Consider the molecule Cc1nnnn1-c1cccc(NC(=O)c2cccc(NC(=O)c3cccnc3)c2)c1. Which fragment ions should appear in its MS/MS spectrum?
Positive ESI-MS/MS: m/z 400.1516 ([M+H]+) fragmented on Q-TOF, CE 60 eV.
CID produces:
78.034 | 43; 106.029 | 100; 142.065 | 13; 152.050 | 7; 168.069 | 8; 169.077 | 14; 170.061 | 18; 197.071 | 25
